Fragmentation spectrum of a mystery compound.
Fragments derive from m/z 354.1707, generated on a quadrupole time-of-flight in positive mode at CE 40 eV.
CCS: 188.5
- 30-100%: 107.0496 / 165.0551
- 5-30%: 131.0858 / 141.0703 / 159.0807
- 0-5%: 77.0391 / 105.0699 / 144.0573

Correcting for [M+H]+, the parent compound comes out at 354.1707 - 1.0073 = 353.1634 Da.
49 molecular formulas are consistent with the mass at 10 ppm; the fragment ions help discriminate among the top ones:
C18H24FNO5 -1.2 ppm, 100%
C21H23NO4 +2.0 ppm, 100%
C15H24N5O3P +4.9 ppm, 100%
C14H20FN7O3 +6.4 ppm, 100%
Coverage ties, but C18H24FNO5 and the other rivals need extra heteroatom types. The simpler C21H23NO4 is right (+2.0 ppm; RDBE 11).
With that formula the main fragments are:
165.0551 C9H9O3+, loss of C12H15NO
159.0807 C11H11O+, loss of C10H13NO3
144.0573 C10H8O+, loss of C11H16NO3
141.0703 C11H9+, loss of C10H15NO4
131.0858 C10H11+, loss of C11H13NO4
107.0496 C7H7O+, loss of C14H17NO3; hydroxybenzyl
Substructures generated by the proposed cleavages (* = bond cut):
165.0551 *Cc1ccc(OCC(=O)O)cc1
159.0807 *C(=O)C1CC1c1ccccc1C
144.0573 *C(=O)C1CC1c1ccccc1*
131.0858 *C1CC1c1ccccc1C
Pretty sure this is Cc1ccccc1C1CC1C(=O)N(C)Cc1ccc(OCC(=O)O)cc1 - formula checks out as C21H23NO4.
